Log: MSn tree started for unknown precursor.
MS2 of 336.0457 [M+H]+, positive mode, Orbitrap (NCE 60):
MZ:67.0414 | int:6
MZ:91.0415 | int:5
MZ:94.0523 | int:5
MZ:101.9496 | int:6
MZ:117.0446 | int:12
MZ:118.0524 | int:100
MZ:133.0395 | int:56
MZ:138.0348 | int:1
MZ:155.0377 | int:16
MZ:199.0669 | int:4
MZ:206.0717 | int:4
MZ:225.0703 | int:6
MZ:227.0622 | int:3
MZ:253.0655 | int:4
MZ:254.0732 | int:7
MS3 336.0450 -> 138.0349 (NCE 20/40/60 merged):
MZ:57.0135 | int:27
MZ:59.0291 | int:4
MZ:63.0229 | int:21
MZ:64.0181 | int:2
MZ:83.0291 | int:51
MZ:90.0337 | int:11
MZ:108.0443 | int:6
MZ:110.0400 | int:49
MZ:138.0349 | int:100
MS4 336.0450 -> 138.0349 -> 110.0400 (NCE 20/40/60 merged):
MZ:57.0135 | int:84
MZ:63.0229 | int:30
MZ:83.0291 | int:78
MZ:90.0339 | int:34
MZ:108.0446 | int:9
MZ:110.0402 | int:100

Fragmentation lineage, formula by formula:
C14H11FN3O4S+ -(C7H6N2O3S)-> C7H5FNO+ -(CO)-> C6H5FN+
FORMULA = C14H10FN3O4S
SMILES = O=C(O)c1cc(F)ccc1NS(=O)(=O)c1c[nH]c2ncccc12
